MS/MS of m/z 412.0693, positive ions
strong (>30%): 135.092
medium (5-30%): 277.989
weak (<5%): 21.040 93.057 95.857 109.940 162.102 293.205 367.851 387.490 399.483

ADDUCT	[M+Na]+
FORMULA	C18H17Cl2N5O
FRAGMENTS	277.989 C12H6Cl2N3O+, 135.092 C8H11N2+, 93.057 C6H7N+
SMILES	Cn1ncc2c1CCCC2Nc1cnn(-c2ccc(Cl)cc2)c(=O)c1Cl
INSTRUMENT	Bruker timsTOF Pro 2
COLLISION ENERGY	40 eV
CCS	212.2
